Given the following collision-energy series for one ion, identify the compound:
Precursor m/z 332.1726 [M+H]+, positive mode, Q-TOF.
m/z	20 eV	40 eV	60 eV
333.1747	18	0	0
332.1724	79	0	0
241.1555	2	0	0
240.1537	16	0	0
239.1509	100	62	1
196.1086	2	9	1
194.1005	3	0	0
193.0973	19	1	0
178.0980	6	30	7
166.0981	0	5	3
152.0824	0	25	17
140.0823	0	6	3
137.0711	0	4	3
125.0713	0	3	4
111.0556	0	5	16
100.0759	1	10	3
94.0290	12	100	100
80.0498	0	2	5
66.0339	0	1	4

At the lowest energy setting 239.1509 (C11H19N4O2+) is the base peak; at the highest, 94.0290 (C5H4NO+) is.
{"fragments": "239.1509 C11H19N4O2+; 193.0973 C10H13N2O2+; 178.0980 C9H12N3O+; 152.0824 C7H10N3O+; 111.0556 C5H7N2O+; 100.0759 C5H10NO+; 94.0290 C5H4NO+", "formula": "C16H21N5O3", "smiles": "CN(CC1CN(C(=O)c2cc[nH]c2)CCO1)c1nccn(C)c1=O", "name": "1-methyl-3-[methyl({[4-(1H-pyrrole-3-carbonyl)morpholin-2-yl]methyl})amino]-1,2-dihydropyrazin-2-one"}
